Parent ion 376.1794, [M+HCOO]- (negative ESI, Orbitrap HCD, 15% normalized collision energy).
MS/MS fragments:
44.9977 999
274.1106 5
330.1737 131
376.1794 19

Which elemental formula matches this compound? C17H22FN5O
Formula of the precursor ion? C18H23FN5O3-
Predicted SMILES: CC(C)(C)n1ncnc1CNC(=O)NC1CCc2cc(F)ccc21
